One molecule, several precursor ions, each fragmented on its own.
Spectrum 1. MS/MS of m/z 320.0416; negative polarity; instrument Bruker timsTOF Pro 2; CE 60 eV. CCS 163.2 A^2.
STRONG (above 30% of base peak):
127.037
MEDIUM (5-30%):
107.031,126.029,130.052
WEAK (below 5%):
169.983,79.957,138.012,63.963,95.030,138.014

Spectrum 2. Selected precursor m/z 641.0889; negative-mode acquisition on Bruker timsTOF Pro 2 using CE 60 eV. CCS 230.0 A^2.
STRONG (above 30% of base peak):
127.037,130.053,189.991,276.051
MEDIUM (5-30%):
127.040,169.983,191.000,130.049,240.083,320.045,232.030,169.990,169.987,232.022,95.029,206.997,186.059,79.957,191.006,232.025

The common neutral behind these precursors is 321.0489 from 320.0416 as [M-H]-, 321.0481 from 641.0889 as [2M-H]-.
{"formula": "C12H13F2NO5S", "fragments": "from the [M-H]- precursor, 130.052 C5H8NO3-, 127.037 C7H5F2-, 126.029 C7H4F2-", "smiles": "O=C(O)C1COCCN1S(=O)(=O)Cc1cccc(F)c1F"}
